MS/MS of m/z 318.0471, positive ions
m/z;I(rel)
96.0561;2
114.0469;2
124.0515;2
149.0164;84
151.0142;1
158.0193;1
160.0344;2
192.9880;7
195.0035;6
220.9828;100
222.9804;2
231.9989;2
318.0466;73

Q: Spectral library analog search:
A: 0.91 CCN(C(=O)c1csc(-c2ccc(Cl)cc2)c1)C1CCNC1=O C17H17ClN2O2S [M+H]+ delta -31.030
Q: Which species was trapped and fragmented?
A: [M+H]+
Q: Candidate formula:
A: C15H12ClN3OS
Q: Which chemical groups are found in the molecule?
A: amide; benzene ring; thiophene; pyrazole; aryl chloride
Q: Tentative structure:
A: Cn1cc(NC(=O)c2ccc(-c3ccc(Cl)cc3)s2)cn1
Q: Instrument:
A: Bruker timsTOF Pro 2
Q: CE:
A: stepped 20/40/60 eV
Q: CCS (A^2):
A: 183.2
